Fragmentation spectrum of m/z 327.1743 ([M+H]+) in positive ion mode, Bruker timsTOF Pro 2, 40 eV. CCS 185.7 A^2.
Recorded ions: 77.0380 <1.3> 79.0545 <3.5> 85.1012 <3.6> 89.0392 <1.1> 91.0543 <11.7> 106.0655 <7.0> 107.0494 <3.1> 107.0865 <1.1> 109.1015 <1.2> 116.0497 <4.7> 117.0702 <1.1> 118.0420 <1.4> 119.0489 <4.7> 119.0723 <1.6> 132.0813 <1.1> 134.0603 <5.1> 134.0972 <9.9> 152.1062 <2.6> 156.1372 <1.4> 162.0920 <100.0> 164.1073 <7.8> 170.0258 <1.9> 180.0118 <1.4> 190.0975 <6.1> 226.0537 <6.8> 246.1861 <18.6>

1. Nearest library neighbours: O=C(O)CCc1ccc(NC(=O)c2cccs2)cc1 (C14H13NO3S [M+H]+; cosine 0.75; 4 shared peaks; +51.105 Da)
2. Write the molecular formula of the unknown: C16H26N2O3S
3. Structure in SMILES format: C(C)C(CC)CN(CC)C(=O)Cc1ccc(S(N)(=O)=O)cc1
